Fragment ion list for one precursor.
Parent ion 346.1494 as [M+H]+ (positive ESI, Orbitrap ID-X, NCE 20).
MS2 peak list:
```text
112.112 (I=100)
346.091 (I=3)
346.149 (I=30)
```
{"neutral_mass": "345.1423", "fragments": "112.112 C7H14N+", "formula": "C17H20FN5S", "rdbe": "10", "groups": "tertiary amine; thioether; benzene ring; piperidine; aryl fluoride", "smiles": "S1CC(c2ccc(F)cc2)=Nn2c(CN3CCC(C)CC3)nnc21"}
